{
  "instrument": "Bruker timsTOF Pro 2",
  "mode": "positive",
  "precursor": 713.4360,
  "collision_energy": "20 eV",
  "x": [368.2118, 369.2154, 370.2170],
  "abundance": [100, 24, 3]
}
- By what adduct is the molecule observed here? [2M+Na]+
- Composition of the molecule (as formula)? C17H29F2N3O2
